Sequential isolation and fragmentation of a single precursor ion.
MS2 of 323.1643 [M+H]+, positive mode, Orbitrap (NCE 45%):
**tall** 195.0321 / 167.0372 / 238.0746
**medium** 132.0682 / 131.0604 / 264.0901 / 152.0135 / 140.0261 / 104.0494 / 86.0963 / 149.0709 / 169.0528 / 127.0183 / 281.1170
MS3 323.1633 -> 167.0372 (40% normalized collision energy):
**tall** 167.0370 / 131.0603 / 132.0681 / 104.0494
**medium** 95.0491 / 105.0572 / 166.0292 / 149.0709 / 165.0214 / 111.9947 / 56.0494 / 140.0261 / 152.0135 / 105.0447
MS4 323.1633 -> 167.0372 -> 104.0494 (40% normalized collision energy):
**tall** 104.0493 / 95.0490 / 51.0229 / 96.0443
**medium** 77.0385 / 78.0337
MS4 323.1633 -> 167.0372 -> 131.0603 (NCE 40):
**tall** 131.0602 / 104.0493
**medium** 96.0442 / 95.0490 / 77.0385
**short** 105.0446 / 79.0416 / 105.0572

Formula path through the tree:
C16H24ClN4O+ -(C8H16N2O)-> C8H8ClN2+ -(ClH)-> C8H7N2+
What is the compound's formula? C16H23ClN4O
Structural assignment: CC(C)N1CCN(C(=O)c2cc(NC3CC3)ncc2Cl)CC1
